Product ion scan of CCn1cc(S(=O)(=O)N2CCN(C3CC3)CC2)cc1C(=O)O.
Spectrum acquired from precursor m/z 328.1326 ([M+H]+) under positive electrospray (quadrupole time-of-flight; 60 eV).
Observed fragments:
70.066; 2 | 82.066; 4 | 83.061; 4 | 84.082; 10 | 92.050; 4 | 96.082; 4 | 97.077; 100 | 108.009; 17 | 110.085; 3 | 111.092; 5 | 125.108; 9 | 126.019; 4 | 154.051; 4
